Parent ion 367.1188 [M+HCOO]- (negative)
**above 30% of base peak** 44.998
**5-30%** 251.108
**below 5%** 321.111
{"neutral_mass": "322.1192", "formula": "C15H18F4O3", "smiles": "FC(F)(F)C(O)(CO)CC(C)(C)c1cc(F)cc2c1OCC2", "instrument": "Orbitrap ID-X", "collision_energy": "15% (normalized)"}
